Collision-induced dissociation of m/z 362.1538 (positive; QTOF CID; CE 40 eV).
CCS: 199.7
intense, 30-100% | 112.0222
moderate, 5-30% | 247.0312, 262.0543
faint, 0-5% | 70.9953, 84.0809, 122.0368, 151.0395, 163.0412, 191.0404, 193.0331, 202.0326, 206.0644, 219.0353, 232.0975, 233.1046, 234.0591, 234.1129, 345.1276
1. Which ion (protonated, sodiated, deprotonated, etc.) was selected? [M+H]+
2. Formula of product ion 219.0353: C11H9NO2S+
3. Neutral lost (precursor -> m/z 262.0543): C5H12N2
4. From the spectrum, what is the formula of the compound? C18H23N3O3S
5. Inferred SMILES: COc1cc(C(=O)N2CCCC2CN)ccc1OCc1csc(C)n1
